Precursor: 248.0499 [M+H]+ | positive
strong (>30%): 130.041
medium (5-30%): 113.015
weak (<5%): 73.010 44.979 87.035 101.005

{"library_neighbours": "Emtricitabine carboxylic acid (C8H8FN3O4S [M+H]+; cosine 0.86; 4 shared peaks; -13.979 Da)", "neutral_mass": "247.0427", "candidate_formulas": "C8H10FN3O3S (-0.3 ppm), C5H15Cl2N5S (+0.4 ppm), C9H14NO3PS (-2.3 ppm), C11H6F5N (+2.4 ppm); 15 CHNOPSFCl formulas within 5 ppm", "formula": "C8H10FN3O3S", "precursor_ion": "C8H11FN3O3S+", "fragments": "130.041 C4H5FN3O+; 113.015 C4H2FN2O+; 87.035 C3H4FN2+; 73.010 C3H5S+; 44.979 CHS+", "class": "Nucleosides, nucleotides, and analogues > Nucleoside and nucleotide analogues > 3-thia pyrimidine nucleosides", "name": "Emtricitabine", "smiles": "Nc1nc(=O)n(C2CSC(CO)O2)cc1F", "instrument": "Orbitrap ID-X", "collision_energy": "stepped or merged NCE 15/20/60"}
